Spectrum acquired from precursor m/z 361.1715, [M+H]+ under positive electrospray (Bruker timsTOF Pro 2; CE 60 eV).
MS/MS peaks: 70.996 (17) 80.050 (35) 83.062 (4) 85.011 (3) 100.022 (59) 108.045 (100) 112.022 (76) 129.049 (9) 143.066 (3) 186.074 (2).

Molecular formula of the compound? C18H24N4O2S. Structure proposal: Cc1ncc(CN(C)C(=O)NCc2cccnc2OC2CCCC2)s1.
